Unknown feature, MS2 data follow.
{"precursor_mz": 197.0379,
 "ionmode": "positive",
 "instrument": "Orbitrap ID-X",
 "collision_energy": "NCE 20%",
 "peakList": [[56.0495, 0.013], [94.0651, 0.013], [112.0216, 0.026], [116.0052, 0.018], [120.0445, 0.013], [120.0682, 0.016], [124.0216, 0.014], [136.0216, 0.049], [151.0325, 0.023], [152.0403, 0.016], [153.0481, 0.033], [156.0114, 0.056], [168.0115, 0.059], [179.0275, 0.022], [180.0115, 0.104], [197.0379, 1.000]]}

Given [M+H]+, one obtains M = 197.0379 - 1.0073 = 196.0306 Da.
Entry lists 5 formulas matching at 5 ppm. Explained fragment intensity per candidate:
C8H8N2O2S -0.1 ppm, 96%
C6H2F2N6 -1.4 ppm, 28%
C7H10ClFO3 +1.9 ppm, 10%
C8H5F5 -2.6 ppm, 0%
C6H10FO4P +2.8 ppm, 0%
Checked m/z 180.0115 again - fits C8H6NO2S+ under C8H8N2O2S, nothing fits under C6H2F2N6.
Chosen: C8H8N2O2S. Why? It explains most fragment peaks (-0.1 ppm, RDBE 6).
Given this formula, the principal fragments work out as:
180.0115 C8H6NO2S+, loss of ammonia (H3N)
153.0481 C7H9N2S+, loss of carbon dioxide (CO2)
136.0216 C7H6NS+, loss of CH3NO2
Substructure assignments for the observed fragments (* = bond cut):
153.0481 *c1cc2c(C)nn(C)c2s1
The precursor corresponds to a C8H8N2O2S species with structure Cc1nn(C)c2sc(C(=O)O)cc12.
